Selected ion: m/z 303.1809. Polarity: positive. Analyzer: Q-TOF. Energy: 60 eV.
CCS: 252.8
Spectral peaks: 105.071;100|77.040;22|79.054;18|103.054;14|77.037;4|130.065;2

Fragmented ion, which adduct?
[M+H]+
State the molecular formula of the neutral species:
C16H22N4O2
What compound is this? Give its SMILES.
CCC(Cc1ccc(C)cc1)NC(=O)NCc1noc(C)n1
Structure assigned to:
3-[(5-methyl-1,2,4-oxadiazol-3-yl)methyl]-1-[1-(4-methylphenyl)butan-2-yl]urea
